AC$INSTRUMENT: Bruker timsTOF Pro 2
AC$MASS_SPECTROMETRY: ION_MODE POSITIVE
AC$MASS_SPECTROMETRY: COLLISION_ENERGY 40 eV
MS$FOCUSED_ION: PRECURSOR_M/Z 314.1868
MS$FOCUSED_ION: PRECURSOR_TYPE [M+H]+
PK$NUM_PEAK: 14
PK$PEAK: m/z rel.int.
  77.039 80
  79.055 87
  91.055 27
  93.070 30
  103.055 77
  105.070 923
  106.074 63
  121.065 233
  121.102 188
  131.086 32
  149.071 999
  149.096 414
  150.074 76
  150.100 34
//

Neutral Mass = 313.1790
Precursor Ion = C18H24N3O2+
Fragments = 149.096 C10H13O+, 149.071 C8H9N2O+, 121.102 C9H13+, 121.065 C8H9O+, 105.070 C8H9+
Diagnostic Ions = 91.055 = benzyl/tropylium, 77.039 = phenyl
Formula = C18H23N3O2
Rdbe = 9
Groups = amide; benzene ring; pyrazole
Smiles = CCOc1cc(C)ccc1CNC(=O)c1cnn2c1CCCC2
